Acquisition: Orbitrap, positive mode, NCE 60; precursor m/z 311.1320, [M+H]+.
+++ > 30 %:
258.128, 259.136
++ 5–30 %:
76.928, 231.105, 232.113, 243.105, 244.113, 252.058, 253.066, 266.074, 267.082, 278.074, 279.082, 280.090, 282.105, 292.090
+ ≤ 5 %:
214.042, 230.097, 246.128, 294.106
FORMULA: C19H19ClN2
SMILES: Clc1ccc2c(c1)CCc1cccnc1C2=C1CCNCC1
NAME: Desloratadine
